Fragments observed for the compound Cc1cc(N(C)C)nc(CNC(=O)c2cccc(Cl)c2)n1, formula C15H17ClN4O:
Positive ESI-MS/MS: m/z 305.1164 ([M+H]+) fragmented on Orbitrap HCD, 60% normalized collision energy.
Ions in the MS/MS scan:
Large: 138.9944 [C7H4ClO+] / 150.1026 [C8H12N3+]. Medium: 42.0337 [C2H4N+] / 44.0493 [C2H6N+] / 66.0335 / 94.0648 [C6H8N+] / 96.0805 / 107.0602 [C6H7N2+] / 109.0758 [C6H9N2+] / 121.0282 / 129.0101 / 139.0058.
